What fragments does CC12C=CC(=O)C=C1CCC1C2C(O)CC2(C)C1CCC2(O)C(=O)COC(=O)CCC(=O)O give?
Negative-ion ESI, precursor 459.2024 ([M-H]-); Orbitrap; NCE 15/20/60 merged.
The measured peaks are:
# abundant
329.175 [C20H25O4-]
# less abundant
125.061 [C7H9O2-] 172.053 [C11H8O2-] 187.076 [C12H11O2-] 280.109 [C18H16O3-] 295.133 [C19H19O3-] 359.186 [C21H27O5-]
# low abundance
121.066 [C8H9O-]
